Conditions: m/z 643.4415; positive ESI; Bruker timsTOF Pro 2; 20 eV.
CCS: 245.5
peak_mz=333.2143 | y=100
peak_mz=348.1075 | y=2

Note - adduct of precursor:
[2M+Na]+
Formula:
C17H30N2O3
Identify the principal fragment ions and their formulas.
333.2143 C17H30N2NaO3+
